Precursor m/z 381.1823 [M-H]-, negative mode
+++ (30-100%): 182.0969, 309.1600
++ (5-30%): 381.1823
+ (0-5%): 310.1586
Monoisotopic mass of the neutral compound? 382.1893. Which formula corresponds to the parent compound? C22H26N2O4. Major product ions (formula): 309.1600 C19H21N2O2-; 182.0969 C13H12N-. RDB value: 11. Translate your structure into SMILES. Cc1ccc2nc(C3CC3)cc(C(=O)N(CCC(=O)O)CC3CCCO3)c2c1. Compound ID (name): 3-[1-(2-cyclopropyl-6-methylquinolin-4-yl)-N-[(oxolan-2-yl)methyl]formamido]propanoic acid. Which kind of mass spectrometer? Bruker timsTOF Pro 2. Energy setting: 20/40/60 eV combined. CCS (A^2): 206.8.
